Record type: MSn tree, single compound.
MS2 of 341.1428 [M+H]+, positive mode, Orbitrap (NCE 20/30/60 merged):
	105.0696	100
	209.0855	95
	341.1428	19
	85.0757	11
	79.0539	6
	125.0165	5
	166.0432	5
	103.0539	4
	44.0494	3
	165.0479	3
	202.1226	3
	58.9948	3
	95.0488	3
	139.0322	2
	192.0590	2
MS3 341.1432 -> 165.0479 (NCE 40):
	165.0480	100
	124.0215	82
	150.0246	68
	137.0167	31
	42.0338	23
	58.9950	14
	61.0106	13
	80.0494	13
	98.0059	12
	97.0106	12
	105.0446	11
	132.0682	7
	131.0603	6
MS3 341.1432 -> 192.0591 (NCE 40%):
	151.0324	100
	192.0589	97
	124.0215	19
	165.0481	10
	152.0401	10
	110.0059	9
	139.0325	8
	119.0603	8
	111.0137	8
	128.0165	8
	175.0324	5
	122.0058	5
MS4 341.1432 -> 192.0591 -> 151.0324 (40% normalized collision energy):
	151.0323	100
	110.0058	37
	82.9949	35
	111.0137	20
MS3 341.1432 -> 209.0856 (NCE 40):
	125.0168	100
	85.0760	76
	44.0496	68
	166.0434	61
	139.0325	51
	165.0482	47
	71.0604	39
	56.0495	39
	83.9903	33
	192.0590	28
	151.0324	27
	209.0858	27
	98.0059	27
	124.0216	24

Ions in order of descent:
C18H21N4OS+ -(C10H12N2O)-> C8H9N2S+
C18H21N4OS+ -(C9H11NO)-> C9H10N3S+ -(C2H3N)-> C7H7N2S+
C18H21N4OS+ -(C9H8O)-> C9H13N4S+
formula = C18H20N4OS
smiles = Cc1ccc(CC(=O)N2CCN(c3snc(C)c3C#N)CC2)cc1
